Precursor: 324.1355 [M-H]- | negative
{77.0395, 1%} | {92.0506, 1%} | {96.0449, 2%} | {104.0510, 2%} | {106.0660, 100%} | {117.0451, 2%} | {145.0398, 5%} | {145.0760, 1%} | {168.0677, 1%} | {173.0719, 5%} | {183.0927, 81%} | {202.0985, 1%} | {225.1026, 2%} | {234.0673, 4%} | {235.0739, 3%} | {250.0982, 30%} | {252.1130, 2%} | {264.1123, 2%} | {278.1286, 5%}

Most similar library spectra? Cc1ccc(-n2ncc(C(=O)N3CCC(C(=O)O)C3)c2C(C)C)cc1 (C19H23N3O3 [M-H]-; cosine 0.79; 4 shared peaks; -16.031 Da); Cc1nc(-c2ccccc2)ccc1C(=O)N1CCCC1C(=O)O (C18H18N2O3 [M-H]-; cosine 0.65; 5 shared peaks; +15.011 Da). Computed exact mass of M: 325.1426. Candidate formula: C18H19N3O3. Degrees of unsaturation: 11. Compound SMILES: c1cc(C(=O)N2CCCC2C(=O)O)cnc1N(C)c1ccccc1. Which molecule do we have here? 1-{6-[methyl(phenyl)amino]pyridine-3-carbonyl}pyrrolidine-2-carboxylic acid. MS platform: Bruker timsTOF Pro 2. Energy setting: 40 eV. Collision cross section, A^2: 252.1.
